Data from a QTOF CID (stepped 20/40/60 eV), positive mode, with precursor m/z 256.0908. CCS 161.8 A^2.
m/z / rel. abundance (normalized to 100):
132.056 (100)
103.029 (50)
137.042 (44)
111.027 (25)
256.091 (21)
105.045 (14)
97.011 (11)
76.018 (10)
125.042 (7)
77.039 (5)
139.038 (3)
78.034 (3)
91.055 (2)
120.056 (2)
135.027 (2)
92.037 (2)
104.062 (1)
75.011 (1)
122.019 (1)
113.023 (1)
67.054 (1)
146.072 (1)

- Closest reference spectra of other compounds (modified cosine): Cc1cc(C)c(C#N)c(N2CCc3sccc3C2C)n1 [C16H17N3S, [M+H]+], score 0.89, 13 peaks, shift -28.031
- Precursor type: [M+H]+
- Monoisotopic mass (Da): 255.0830
- What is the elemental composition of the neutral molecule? C14H13N3S
- Assigned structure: CC1c2ccsc2CCN1c1ccc(C#N)cn1
- Substance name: 6-{4-methyl-4H,5H,6H,7H-thieno[3,2-c]pyridin-5-yl}pyridine-3-carbonitrile
